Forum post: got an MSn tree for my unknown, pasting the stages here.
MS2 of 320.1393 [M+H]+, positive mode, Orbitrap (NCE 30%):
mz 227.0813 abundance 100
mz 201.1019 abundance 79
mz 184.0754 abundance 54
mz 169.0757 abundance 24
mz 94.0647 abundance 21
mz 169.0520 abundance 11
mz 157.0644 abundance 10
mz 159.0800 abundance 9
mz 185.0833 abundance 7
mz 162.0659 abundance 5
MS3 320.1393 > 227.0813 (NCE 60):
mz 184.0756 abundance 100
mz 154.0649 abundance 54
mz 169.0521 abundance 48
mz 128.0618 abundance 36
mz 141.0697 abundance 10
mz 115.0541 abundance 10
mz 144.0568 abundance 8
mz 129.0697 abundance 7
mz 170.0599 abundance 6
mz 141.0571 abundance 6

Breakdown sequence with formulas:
C19H18N3O2+ -(C6H7N)-> C13H11N2O2+
{"formula": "C19H17N3O2", "smiles": "COc1ccc2ccccc2c1C=NNC(=O)Nc1ccccc1", "name": "2-methoxy-1-naphthaldehyde N-phenylsemicarbazone"}
